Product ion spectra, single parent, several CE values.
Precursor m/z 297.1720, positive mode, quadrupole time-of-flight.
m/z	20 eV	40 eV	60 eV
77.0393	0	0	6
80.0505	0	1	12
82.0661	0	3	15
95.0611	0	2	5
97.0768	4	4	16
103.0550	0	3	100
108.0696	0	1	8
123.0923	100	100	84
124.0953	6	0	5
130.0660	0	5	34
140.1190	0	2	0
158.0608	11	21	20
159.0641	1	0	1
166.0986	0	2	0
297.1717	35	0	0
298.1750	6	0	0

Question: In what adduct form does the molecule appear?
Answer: [M+H]+
Question: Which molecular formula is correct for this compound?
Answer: C17H20N4O
Question: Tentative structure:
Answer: Cc1ccc2cc(C(=O)NC(C)c3cnn(C)c3C)[nH]c2c1
Question: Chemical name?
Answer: N-[1-(1,5-dimethyl-1H-pyrazol-4-yl)ethyl]-6-methyl-1H-indole-2-carboxamide
